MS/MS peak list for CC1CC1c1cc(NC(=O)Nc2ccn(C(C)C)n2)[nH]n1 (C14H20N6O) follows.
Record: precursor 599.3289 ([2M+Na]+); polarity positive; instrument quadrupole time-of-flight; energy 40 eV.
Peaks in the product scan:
(148.085 23%);(149.083 3%);(160.087 2%);(174.064 4%);(174.066 3%);(311.158 100%)
CCS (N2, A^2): 266.7
